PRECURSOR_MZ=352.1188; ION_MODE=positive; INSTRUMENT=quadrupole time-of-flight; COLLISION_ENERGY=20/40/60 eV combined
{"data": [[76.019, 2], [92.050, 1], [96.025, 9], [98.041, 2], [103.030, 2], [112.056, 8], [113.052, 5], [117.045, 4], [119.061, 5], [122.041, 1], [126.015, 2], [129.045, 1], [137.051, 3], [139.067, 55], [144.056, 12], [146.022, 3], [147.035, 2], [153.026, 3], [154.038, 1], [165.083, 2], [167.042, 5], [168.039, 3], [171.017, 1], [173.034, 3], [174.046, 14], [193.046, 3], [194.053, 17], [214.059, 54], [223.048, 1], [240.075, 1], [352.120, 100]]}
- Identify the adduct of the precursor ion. [M+H]+
- Which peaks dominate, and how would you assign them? 214.059 C9H7F3N3+, 194.053 C9H6F2N3+, 174.046 C9H5FN3+, 144.056 C8H6N3+, 139.067 C7H8FN2+
- From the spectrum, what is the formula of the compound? C16H13F4N5
- Functional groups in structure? aniline nitrogen, nitrile, pyridine, piperazine, trifluoromethyl, aryl fluoride
- Translate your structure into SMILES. N#Cc1ccc(C(F)(F)F)nc1N1CCN(c2ncccc2F)CC1
- Common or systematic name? 2-[4-(3-fluoropyridin-2-yl)piperazin-1-yl]-6-(trifluoromethyl)pyridine-3-carbonitrile
